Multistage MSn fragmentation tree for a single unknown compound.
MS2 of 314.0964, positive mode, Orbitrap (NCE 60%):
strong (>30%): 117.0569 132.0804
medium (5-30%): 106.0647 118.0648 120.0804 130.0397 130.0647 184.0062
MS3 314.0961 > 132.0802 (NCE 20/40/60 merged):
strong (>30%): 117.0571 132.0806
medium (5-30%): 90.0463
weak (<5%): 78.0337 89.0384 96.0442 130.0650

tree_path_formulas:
C16H16N3O2S+ -(C7H6N2O2S)-> C9H10N+
{"adduct": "[M+H]+", "formula": "C16H15N3O2S", "smiles": "O=S1(=O)N=C(N2CCC(c3ccccn3)C2)c2ccccc21"}
